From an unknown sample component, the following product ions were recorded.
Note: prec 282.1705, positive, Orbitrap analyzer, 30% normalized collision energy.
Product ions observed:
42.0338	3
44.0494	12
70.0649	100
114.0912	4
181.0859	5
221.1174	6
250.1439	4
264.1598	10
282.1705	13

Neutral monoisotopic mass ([M+H]+): 282.1705 - 1.0073 = 281.1632 Da
Candidates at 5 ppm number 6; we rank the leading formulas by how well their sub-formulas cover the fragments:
C15H23NO4 +1.8 ppm, 100%
C13H25F2NOS +2.6 ppm, 100%
C10H24ClN5O2 +4.9 ppm, 100%
C8H23N7O2S -0.6 ppm, 96%
C12H24FNO5 -2.2 ppm, 90%
Tie-break: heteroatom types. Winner C15H23NO4 (+1.8 ppm, RDBE 5); runner-up C10H24ClN5O2 needs more element kinds.
Interpreting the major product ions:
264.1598 C15H22NO3+, loss of water (H2O)
250.1439 C14H20NO3+, loss of methanol (CH4O)
221.1174 C13H17O3+, loss of C2H7NO
181.0859 C10H13O3+, loss of C5H11NO
114.0912 C6H12NO+, loss of C9H12O3
70.0649 C4H8N+, loss of C11H16O4
44.0494 C2H6N+, loss of C13H18O4
So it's COc1cc(OC)c(C2CCN(C)CC2O)c(OC)c1, which fits C15H23NO4.
